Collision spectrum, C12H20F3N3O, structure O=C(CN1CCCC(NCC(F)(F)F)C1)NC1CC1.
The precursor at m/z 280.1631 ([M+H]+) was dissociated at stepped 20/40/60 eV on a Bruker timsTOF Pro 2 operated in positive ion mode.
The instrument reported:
181.1339   100 C10H17N2O+; 96.0812   78 C6H10N+; 280.1635   32 C12H21F3N3O+; 195.1107   20 C8H14F3N2+; 84.0813   12 C5H10N+; 112.0761   7 C6H10NO+; 153.1028   3 C8H13N2O+; 98.0969   3 C6H12N+; 80.0501   3; 124.0760   3 C7H10NO+; 70.0657   2 C4H8N+; 151.1236   2; 94.0656   2 C6H8N+; 81.0577   2 C5H7N+; 82.0655   2 C5H8N+; 68.0501   2 C4H6N+
CCS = 161.5
